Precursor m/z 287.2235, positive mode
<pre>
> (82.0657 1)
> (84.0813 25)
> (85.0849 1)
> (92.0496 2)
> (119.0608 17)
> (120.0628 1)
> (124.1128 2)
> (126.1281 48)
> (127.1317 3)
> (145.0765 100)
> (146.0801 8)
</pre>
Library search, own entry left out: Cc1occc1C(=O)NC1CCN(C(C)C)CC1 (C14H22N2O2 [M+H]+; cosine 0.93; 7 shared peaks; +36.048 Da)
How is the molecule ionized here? [M+H]+
What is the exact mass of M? 286.2157
Candidate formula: C17H26N4
Top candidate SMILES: Cc1cccn2cc(CNC3CCN(C(C)C)CC3)nc12
Which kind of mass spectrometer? Bruker timsTOF Pro 2
Collision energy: 40 eV
CCS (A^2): 167.0
